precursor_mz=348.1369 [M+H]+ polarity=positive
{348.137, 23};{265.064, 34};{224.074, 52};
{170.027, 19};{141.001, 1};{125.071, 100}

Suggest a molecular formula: C17H21N3O3S. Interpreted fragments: 224.074 C11H14NO2S+; 170.027 C7H8NO2S+; 125.071 C6H9N2O+. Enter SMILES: Cc1cc(OC2CCN(S(=O)(=O)c3ccccc3)CC2)nc(C)n1. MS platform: Orbitrap ID-X. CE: NCE 15.
